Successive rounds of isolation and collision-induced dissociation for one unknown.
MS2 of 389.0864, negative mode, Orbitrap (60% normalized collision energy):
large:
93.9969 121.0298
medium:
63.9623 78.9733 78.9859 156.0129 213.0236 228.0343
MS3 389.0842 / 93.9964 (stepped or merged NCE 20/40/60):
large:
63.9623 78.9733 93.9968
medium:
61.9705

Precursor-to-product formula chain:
C15H21N2O6S2-, minus C14H17NO4S gives CH4NO2S-
1. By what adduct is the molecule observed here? [M-H]-
2. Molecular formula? C15H22N2O6S2
3. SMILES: CCOC(=O)c1cccc(S(=O)(=O)N2CCCC(NS(C)(=O)=O)C2)c1
